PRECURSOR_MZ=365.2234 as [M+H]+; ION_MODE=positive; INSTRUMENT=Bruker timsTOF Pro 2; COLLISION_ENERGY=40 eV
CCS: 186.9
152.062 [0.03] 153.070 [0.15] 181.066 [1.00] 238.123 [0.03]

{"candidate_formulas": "C23H28N2O2 (+2.9 ppm), C13H26F2N8O2 (+4.0 ppm), C18H26F2N6 (-7.1 ppm), C16H33FN4S2 (+8.4 ppm); 33 CHNOPSFCl formulas within 10 ppm", "formula": "C23H28N2O2", "smiles": "C1CCC(CN2CCCN(C(=O)c3ccccc3-c3ccccc3)CC2)O1", "name": "1-{[1,1'-biphenyl]-2-carbonyl}-4-[(oxolan-2-yl)methyl]-1,4-diazepane"}
